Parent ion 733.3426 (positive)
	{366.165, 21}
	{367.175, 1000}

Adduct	[2M+H]+
Formula	C18H21F3N4O
Instrument	Bruker timsTOF Pro 2
Collision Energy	40 eV
Ccs	262.9
